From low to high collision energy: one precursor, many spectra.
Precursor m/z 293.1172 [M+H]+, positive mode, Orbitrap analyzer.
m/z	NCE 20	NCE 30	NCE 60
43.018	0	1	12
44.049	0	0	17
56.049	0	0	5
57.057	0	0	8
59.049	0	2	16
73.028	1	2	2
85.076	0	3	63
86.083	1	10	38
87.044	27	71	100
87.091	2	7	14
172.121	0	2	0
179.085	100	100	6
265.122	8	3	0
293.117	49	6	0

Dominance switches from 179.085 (C6H15N2O2S+) to 87.044 (C4H7O2+) across the collision energy range.
1. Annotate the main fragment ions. 179.085 C6H15N2O2S+, 87.091 C4H11N2+, 87.044 C4H7O2+, 86.083 C4H10N2+, 85.076 C4H9N2+, 59.049 C3H7O+, 44.049 C2H6N+, 43.018 C2H3O+
2. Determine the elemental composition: C11H20N2O5S
3. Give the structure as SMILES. CCS(=O)(=O)N1CCN(C(=O)C2COCCO2)CC1
